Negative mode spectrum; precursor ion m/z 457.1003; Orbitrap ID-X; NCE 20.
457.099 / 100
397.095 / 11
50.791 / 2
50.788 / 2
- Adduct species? [M-H]-
- Candidate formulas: C20H18N4O9 (+0.4 ppm), C11H28FN4O8PS2 (+1.2 ppm), C21H22N4O4S2 (-1.5 ppm); 187 CHNOPSFCl formulas within 5 ppm
- Which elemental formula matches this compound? C21H22N4O4S2
- The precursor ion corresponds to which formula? C21H21N4O4S2-
- What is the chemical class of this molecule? Organoheterocyclic compounds > Quinolines and derivatives > Quinoline carboxamides
- Structural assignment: COc1cccc2c(Nc3ccc(S(N)(=O)=O)cc3)cc(C(=O)N3CCSCC3)nc12
- Name: 4-{[8-METHOXY-2-(THIOMORPHOLINE-4-CARBONYL)QUINOLIN-4-YL]AMINO}BENZENE-1-SULFONAMIDE
